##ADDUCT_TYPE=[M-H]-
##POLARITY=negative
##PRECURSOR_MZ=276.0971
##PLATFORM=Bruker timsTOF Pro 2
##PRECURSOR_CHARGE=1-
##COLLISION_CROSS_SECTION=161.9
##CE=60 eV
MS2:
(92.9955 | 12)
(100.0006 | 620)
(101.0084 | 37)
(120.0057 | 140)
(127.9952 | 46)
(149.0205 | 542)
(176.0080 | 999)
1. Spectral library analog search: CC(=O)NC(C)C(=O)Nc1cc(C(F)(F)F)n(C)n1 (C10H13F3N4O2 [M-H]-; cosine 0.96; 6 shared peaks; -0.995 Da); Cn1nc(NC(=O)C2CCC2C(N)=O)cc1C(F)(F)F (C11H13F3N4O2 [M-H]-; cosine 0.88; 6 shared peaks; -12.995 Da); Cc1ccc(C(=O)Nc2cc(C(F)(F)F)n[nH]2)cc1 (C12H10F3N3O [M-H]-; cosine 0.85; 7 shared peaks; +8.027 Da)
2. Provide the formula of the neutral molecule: C11H14F3N3O2
3. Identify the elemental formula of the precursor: C11H13F3N3O2-
4. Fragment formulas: 176.0080 C5HF3N3O-; 120.0057 C4HF3N-
5. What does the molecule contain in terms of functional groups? amide, pyrazole, trifluoromethyl
6. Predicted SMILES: Cn1nc(NC(=O)C2CCOCC2)cc1C(F)(F)F
